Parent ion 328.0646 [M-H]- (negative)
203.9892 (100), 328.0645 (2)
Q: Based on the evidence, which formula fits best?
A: C12H16ClN5O2S
Q: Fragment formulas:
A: 203.9892 C7H7ClNO2S-
Q: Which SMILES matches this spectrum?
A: Cc1ccc(S(=O)(=O)NCc2nnc(N(C)C)[nH]2)cc1Cl
Q: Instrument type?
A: Bruker timsTOF Pro 2
Q: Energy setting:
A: 20 eV
Q: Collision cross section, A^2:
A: 178.0
